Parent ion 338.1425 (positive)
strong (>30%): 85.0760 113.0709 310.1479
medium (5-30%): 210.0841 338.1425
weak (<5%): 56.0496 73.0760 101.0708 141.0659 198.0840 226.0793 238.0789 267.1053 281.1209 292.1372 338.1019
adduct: [M+H]+
formula: C15H17F2N5O2
fragments: 310.1479 C14H18F2N5O+, 292.1372 C14H16F2N5+, 238.0789 C11H10F2N3O+, 210.0841 C10H10F2N3+, 198.0840 C9H10F2N3+, 113.0709 C5H9N2O+, 85.0760 C4H9N2+, 73.0760 C3H9N2+
smiles: N(C(=O)CN1CCNC(=O)C1)c1nn(CC(F)F)c2ccccc12
name: N-[1-(2,2-difluoroethyl)-1H-indazol-3-yl]-2-(3-oxopiperazin-1-yl)acetamide
instrument: Orbitrap ID-X
collision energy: NCE 20%
